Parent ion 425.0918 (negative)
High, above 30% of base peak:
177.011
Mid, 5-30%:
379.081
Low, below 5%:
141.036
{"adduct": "[M+HCOO]-", "neutral_mass": "380.0928", "formula": "C21H17ClN2O3", "fragments": "177.011 C10H6ClO-", "rdbe": "14", "smiles": "c1cc(OCC(=O)N2c3ccccc3CC2C(N)=O)c2ccccc2c1Cl", "name": "(2S)-1-{2-[(4-chloronaphthalen-1-yl)oxy]acetyl}-2,3-dihydro-1H-indole-2-carboxamide", "instrument": "Bruker timsTOF Pro 2", "collision_energy": "stepped 20/40/60 eV", "ccs": "202.1"}
